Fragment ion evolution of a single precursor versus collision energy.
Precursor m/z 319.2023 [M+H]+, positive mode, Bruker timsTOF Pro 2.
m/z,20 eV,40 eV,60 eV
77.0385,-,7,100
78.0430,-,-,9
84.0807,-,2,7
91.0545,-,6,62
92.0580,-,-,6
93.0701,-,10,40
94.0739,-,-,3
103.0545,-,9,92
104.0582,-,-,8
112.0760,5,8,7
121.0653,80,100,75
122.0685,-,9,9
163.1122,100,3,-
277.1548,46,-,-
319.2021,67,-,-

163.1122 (C11H15O+) rules the low-energy spectrum, and 77.0385 (C6H5+) rules the high-energy one.
Can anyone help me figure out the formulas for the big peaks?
277.1548 C15H21N2O3+; 163.1122 C11H15O+; 121.0653 C8H9O+; 103.0545 C8H7+; 93.0701 C7H9+; 91.0545 C7H7+; 77.0385 C6H5+
Assigned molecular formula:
C18H26N2O3
Translate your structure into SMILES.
CC(C)Oc1ccc(CCNC(=O)C2(C)CCN(C)C2=O)cc1
